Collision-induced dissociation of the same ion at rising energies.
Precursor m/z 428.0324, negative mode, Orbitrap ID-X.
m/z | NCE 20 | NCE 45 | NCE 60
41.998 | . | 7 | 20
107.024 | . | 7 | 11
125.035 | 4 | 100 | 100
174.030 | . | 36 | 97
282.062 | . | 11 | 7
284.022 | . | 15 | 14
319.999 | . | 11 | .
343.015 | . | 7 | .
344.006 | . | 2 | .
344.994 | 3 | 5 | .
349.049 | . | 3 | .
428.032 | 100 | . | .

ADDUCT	[M-H]-
FRAGMENTS	284.022 C14H7ClN3O2-; 282.062 C13H8N5O3-; 41.998 CNO-
FORMULA	C19H13Cl2N5O3
SMILES	Cc1cc(=O)nc(-n2nc(-c3ccco3)cc2NC(=O)c2ccc(Cl)cc2Cl)[nH]1
